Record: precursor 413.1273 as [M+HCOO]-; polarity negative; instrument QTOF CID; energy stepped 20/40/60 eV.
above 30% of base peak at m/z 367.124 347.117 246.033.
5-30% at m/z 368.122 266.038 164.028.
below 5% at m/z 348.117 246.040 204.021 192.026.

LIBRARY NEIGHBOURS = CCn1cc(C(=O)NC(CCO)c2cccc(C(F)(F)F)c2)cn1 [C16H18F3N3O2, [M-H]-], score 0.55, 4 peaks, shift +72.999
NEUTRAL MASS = 368.1303
FORMULA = C18H22ClFN2O3
PRECURSOR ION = C19H23ClFN2O5-
SMILES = c1(F)cccc(Cl)c1C1CC1NC(=O)CCC(=O)N1CCC(O)CC1
NAME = N-[(1R,2S)-2-(2-chloro-6-fluorophenyl)cyclopropyl]-4-(4-hydroxypiperidin-1-yl)-4-oxobutanamide
